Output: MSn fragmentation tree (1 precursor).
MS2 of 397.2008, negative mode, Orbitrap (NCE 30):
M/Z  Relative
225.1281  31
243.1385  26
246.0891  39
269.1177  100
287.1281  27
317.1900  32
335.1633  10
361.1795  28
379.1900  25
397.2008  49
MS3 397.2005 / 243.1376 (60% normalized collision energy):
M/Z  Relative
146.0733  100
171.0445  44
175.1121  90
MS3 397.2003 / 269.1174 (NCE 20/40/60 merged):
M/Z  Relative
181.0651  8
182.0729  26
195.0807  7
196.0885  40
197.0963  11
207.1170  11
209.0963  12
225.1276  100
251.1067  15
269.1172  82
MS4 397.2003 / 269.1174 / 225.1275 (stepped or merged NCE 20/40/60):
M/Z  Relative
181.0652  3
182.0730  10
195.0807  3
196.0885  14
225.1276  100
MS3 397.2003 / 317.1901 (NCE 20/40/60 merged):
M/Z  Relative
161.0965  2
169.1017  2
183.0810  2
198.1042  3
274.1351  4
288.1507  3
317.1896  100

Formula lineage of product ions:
C24H29O5-, minus C8H10O3 gives C16H19O2-
C24H29O5-, minus C7H12O2 gives C17H17O3-, minus CO2 gives C16H17O-
C24H29O5-, minus CH4O4 gives C23H25O-
ADDUCT: [M-H]-
FORMULA: C24H30O5
CLASS: Fatty Acyls / Fatty alcohols
SMILES: c1ccc2c(c1CCCC(=O)O)OC1CC(O)C(C=CC(O)C(C)CC#CC)C21
NAME: beraprost
